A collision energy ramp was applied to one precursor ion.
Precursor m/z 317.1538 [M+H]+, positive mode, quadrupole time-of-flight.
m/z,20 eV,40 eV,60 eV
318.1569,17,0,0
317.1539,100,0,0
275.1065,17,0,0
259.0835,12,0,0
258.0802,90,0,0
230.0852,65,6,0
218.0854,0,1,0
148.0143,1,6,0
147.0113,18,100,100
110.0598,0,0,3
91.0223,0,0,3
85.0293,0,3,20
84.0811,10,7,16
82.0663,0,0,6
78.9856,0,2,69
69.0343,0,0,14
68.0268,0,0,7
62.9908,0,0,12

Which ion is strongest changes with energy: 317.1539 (C14H25N2O4S+) at the low end, 147.0113 (C5H7O3S+) at the high end.
Q: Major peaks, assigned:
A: 275.1065 C11H19N2O4S+; 258.0802 C11H16NO4S+; 230.0852 C10H16NO3S+; 147.0113 C5H7O3S+; 84.0811 C5H10N+; 78.9856 CH3O2S+; 69.0343 C4H5O+; 62.9908 CH3OS+
Q: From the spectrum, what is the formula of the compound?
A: C14H24N2O4S
Q: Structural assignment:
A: CC(C)N1C(=O)CN(C(=O)C2(S(C)(=O)=O)CC2)CC1(C)C
Q: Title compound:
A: 4-(1-methanesulfonylcyclopropanecarbonyl)-6,6-dimethyl-1-(propan-2-yl)piperazin-2-one
